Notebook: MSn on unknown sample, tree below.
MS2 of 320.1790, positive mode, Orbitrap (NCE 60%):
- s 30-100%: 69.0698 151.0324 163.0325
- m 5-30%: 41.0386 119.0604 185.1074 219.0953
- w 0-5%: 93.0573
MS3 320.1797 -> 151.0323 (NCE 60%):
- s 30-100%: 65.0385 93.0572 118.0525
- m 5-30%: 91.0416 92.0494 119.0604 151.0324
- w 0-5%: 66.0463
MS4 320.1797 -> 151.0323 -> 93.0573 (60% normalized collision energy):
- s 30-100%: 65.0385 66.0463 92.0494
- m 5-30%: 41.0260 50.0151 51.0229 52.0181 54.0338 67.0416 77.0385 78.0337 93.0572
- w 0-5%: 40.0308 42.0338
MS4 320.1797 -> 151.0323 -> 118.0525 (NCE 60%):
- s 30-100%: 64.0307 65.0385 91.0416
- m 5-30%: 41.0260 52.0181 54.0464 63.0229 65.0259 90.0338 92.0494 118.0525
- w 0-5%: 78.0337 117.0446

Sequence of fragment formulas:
C17H26N3OS+ -(C10H19NO)-> C7H7N2S+ -(CNS)-> C6H7N+
C17H26N3OS+ -(C10H19NO)-> C7H7N2S+ -(HS)-> C7H6N2+
PRECURSOR_TYPE: [M+H]+. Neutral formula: C17H25N3OS. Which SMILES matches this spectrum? CCCCC(=O)NC(=S)Nc1ccccc1N1CCCCC1.
